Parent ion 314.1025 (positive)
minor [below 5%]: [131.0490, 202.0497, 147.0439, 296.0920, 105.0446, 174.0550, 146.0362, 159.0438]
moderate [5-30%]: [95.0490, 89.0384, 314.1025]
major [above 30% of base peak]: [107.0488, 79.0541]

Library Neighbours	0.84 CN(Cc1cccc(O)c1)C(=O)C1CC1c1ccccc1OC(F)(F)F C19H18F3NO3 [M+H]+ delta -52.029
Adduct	[M+H]+
Formula	C17H15NO5
Groups	amide, alcohol, benzene ring, furan
Smiles	O=C(NCCC(O)c1ccco1)c1cc(=O)c2ccccc2o1
Instrument	Orbitrap ID-X
Collision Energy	NCE 15/20/60 merged
